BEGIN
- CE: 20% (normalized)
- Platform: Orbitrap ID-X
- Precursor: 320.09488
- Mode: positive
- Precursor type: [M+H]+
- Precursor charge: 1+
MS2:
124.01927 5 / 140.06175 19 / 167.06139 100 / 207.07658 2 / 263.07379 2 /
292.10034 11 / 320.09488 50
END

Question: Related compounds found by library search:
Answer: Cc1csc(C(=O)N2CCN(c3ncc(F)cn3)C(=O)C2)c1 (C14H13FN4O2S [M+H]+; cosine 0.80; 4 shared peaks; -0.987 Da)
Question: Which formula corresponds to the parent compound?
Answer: C14H11F2N5O2
Question: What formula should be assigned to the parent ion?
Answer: C14H12F2N5O2+
Question: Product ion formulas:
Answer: 292.10034 C13H12F2N5O+, 167.06139 C8H8FN2O+, 140.06175 C6H7FN3+, 124.01927 C6H3FNO+
Question: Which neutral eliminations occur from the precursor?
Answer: CO (carbon monoxide) to 292.10034
Question: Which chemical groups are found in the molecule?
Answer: amide; lactam; pyridine; piperazine; pyrimidine; aryl fluoride
Question: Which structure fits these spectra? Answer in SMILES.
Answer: O=C(c1cncc(F)c1)N1CCN(c2ncc(F)cn2)C(=O)C1
